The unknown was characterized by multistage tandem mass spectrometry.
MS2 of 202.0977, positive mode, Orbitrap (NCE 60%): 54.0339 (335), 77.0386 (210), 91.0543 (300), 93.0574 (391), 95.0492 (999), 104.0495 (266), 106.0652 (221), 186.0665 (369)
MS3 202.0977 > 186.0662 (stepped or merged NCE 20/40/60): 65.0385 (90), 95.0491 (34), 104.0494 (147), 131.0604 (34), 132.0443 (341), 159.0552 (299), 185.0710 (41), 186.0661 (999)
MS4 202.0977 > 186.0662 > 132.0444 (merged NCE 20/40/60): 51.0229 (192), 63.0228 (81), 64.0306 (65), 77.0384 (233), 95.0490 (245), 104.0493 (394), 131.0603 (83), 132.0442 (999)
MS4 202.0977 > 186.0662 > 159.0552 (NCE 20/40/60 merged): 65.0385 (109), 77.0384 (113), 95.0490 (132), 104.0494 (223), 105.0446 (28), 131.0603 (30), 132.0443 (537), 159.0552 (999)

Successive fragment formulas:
C11H12N3O+ -(CH4)-> C10H8N3O+ -(C2H2N2)-> C8H6NO+
C11H12N3O+ -(CH4)-> C10H8N3O+ -(CHN)-> C9H7N2O+
ADDUCT	[M]+
FORMULA	C11H12N3O+
SMILES	COc1cc(N)cn[n+]1-c1ccccc1
NAME	amezinium
